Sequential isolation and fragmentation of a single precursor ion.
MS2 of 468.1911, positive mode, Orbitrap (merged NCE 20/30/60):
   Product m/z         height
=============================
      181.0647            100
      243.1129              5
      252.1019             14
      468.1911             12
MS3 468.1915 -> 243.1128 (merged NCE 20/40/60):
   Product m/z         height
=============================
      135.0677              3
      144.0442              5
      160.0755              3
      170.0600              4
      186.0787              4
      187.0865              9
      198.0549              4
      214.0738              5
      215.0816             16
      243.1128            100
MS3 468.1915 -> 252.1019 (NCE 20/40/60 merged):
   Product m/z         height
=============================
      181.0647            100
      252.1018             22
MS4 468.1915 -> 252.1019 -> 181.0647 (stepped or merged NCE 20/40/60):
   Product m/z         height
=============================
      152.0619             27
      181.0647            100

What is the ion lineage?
C28H26N3O4+ -(C14H11NO2)-> C14H15N2O2+
C28H26N3O4+ -(C12H12N2O2)-> C16H14NO2+ -(C3H5NO)-> C13H9O+
Which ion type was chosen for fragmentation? [M+H]+. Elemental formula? C28H25N3O4. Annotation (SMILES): CCOc1ccc(-c2ccc(=O)n(CCNC(=O)C3c4ccccc4Oc4ccccc43)n2)cc1.
